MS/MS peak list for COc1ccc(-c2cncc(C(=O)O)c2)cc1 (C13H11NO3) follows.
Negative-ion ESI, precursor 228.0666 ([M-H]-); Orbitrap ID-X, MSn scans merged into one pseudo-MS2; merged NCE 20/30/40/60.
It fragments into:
strong (>30%): 170.061
medium (5-30%): 228.066 184.076 172.040 169.053 154.066 142.066 141.034 93.034
weak (<5%): 168.045 144.045 142.042 128.072 117.034 116.050 65.039
